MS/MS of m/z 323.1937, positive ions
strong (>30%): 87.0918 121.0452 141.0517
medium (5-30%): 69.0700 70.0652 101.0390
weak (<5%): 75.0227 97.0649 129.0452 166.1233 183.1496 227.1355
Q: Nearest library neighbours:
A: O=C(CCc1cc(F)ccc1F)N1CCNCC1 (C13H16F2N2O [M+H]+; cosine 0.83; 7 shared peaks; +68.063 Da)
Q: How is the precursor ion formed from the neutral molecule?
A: [M+H]+
Q: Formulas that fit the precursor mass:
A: C20H28ClF (+0.2 ppm), C18H24F2N2O (+2.3 ppm), C12H26N4O6 (+3.7 ppm), C11H21F3N8 (+7.1 ppm); 21 CHNOPSFCl formulas within 10 ppm
Q: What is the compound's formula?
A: C18H24F2N2O
Q: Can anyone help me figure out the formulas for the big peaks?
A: 141.0517 C8H7F2+; 121.0452 C8H6F+; 87.0918 C4H11N2+
Q: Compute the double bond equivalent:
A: 7
Q: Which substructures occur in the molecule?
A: amide, secondary amine, benzene ring, pyrrolidine, aryl fluoride
Q: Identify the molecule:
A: 1-cyclopentanecarbonyl-N-[1-(3,5-difluorophenyl)ethyl]pyrrolidin-3-amine
Q: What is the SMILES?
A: CC(NC1CCN(C(=O)C2CCCC2)C1)c1cc(F)cc(F)c1
Q: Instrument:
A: Bruker timsTOF Pro 2
Q: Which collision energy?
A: 40 eV
Q: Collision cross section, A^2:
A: 178.9
